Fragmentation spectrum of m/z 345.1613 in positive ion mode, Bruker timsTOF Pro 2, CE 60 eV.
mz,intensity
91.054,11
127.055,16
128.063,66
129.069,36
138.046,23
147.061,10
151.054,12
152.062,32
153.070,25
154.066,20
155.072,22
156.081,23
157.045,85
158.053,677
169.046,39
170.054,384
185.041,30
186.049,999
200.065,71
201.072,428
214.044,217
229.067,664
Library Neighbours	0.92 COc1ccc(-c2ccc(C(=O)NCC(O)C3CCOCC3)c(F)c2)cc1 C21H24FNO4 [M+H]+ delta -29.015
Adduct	[M+H]+
Neutral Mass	344.1536
Candidate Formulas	C13H29ClN2O4S (+1.1 ppm), C19H21FN2O3 (+1.2 ppm), C11H28N4O4S2 (-3.4 ppm), C16H28ClF3S (-3.5 ppm); 60 CHNOPSFCl formulas within 10 ppm
Formula	C19H21FN2O3
Precursor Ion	C19H22FN2O3+
Fragments	229.067 C14H10FO2+; 186.049 C12H7FO+; 158.053 C11H7F+
Smiles	COc1ccc(-c2ccc(C(=O)NCC(C)(C)C(N)=O)c(F)c2)cc1
